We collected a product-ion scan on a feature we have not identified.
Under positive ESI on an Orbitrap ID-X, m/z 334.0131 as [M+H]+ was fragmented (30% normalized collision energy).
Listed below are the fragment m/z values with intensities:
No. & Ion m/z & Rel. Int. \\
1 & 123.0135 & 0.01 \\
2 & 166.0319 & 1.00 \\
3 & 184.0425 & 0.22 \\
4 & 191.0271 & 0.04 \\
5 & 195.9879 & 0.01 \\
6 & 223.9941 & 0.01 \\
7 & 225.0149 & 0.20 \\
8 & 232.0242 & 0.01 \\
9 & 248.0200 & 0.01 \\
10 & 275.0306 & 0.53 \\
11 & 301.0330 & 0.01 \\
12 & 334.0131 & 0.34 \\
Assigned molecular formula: C14H11N3OS3
Structure, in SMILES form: Cc1sc2nc3n(c(=O)c2c1C)N=C(c1cccs1)CS3
